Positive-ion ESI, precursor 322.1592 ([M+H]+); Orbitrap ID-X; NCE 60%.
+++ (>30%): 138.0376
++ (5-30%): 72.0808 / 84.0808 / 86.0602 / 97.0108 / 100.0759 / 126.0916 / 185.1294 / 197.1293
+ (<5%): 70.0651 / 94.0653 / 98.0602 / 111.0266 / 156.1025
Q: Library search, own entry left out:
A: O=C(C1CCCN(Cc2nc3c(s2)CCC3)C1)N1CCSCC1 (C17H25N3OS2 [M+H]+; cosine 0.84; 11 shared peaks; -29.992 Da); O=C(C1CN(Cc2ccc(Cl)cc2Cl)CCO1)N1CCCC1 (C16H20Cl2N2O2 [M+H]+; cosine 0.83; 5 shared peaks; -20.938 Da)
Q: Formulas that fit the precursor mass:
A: C24H19N (+0.5 ppm), C11H18F3N7O (-1.8 ppm), C14H17F2N7 (+1.8 ppm), C16H23N3O2S (+2.6 ppm), C21H20FNO (-3.0 ppm); 15 CHNOPSFCl formulas within 5 ppm
Q: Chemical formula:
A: C16H23N3O2S
Q: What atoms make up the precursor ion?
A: C16H24N3O2S+
Q: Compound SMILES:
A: O=C(C1CN(Cc2nc3c(s2)CCC3)CCO1)N1CCCC1
